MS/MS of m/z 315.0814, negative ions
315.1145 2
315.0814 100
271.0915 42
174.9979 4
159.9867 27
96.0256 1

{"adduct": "[M-H]-", "formula": "C13H17FN2O4S", "rdbe": "6", "smiles": "CCC1(C(=O)O)CCN(S(=O)(=O)c2cncc(F)c2)CC1", "instrument": "Orbitrap ID-X", "collision_energy": "NCE 20%"}
